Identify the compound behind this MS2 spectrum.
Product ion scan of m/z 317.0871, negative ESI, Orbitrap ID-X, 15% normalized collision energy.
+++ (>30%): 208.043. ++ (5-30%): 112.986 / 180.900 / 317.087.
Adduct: [M-H]-
Formula: C15H15FN4OS
Smiles: CCCc1cc(=O)nc2[nH]nc(SCc3ccccc3F)n12
